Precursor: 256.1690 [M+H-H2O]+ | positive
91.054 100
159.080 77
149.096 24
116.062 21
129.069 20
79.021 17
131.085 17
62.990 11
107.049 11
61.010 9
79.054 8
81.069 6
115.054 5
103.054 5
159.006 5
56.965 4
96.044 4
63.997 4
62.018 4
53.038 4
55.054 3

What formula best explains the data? C17H23NO2. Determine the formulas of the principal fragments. 159.080 C11H11O+; 116.062 C9H8+; 91.054 C7H7+. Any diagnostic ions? 91.054 = benzyl/tropylium. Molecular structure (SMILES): C1CCc2cc(C(=O)N3CCCC(C)(O)C3)ccc2C1. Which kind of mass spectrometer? Orbitrap ID-X. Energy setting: 60% (normalized).
